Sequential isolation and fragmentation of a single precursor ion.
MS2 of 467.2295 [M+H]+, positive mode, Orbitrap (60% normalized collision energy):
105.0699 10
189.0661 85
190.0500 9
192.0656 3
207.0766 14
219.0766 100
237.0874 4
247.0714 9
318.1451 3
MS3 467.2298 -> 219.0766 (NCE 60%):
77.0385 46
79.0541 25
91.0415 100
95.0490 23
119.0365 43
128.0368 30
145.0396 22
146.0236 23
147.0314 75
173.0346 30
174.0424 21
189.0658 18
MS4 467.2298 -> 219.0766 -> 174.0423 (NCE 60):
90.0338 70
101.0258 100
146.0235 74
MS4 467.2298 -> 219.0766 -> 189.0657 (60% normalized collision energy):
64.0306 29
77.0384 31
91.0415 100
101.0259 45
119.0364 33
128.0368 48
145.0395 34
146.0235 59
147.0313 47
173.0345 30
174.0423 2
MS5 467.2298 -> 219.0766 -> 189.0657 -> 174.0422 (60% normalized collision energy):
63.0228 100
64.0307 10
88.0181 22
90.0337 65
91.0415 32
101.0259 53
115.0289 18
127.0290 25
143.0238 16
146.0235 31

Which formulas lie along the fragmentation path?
C25H31N4O5+ -(C14H20N2O2)-> C11H11N2O3+ -(C2H5O)-> C9H6N2O2+
C25H31N4O5+ -(C14H20N2O2)-> C11H11N2O3+ -(CH2O)-> C10H9N2O2+ -(CH3)-> C9H6N2O2+
- Candidate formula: C25H30N4O5
- Superclass/class: Organic acids and derivatives > Carboxylic acids and derivatives > Amino acids, peptides, and analogues
- SMILES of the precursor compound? COc1cc2ncn(CC(=O)NC(C(=O)NCCc3ccccc3)C(C)C)c(=O)c2cc1OC
